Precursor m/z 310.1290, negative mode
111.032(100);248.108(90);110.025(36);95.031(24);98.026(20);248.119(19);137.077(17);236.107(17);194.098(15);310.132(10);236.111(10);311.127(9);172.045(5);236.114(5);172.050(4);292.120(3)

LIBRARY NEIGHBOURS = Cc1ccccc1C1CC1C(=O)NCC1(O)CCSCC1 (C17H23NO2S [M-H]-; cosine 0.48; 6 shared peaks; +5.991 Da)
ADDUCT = [M-H]-
CANDIDATE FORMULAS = C16H22FNO2S (+2.4 ppm), C11H18ClN9 (-3.5 ppm), C19H21NOS (+6.1 ppm), C13H26FNO2S2 (-8.4 ppm), C16H19F2NO3 (+9.6 ppm); 26 CHNOPSFCl formulas within 10 ppm
FORMULA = C16H22FNO2S
FRAGMENTS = 194.098 C11H13FNO-; 137.077 C9H10F-; 111.032 C5H5NO2-; 98.026 C4H4NO2-; 95.031 C6H4F-
SMILES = CC(C)(C(=O)NCC1(O)CCSCC1)c1ccc(F)cc1
INSTRUMENT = Bruker timsTOF Pro 2
COLLISION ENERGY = 40 eV
CCS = 173.6
